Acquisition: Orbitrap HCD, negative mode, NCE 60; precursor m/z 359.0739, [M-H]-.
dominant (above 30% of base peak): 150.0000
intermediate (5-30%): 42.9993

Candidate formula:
C14H19BCl2N2O4
Exercise: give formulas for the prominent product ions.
42.9993 BO2-
Can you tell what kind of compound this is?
Benzene and substituted derivatives / Benzoic acids and derivatives
SMILES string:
CC(C)CC(NC(=O)CNC(=O)c1cc(Cl)ccc1Cl)B(O)O
Proper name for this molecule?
Ixazomib
